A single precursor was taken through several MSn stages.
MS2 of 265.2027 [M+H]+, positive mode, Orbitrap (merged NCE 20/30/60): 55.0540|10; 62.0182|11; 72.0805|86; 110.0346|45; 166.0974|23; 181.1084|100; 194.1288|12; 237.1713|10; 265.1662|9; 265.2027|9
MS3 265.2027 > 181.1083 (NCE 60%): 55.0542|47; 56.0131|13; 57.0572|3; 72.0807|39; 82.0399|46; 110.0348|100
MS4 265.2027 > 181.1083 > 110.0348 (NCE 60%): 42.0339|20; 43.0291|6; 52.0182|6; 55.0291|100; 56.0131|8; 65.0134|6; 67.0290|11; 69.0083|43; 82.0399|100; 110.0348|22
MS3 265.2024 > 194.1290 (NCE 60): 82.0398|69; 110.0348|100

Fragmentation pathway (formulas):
C14H25N4O+ -(C6H12)-> C8H13N4O+ -(C4H9N)-> C4H4N3O+
C14H25N4O+ -(C4H9N)-> C10H16N3O+
FORMULA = C14H24N4O
SMILES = C(C(C)C)C(C)n1nccc1NC(=O)N1CC(C)C1
